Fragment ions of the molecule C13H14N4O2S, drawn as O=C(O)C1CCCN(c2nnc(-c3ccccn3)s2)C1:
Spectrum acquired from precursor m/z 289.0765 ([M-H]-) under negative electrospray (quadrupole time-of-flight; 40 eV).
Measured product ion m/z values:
90.0350	79 C6H4N-
109.0772	55
118.0409	100
148.0112	9 C7H4N2S-
176.0291	2 C8H6N3S-
177.0236	17 C7H5N4S-
190.0315	3
245.0871	42 C12H13N4S-
CCS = 186.0
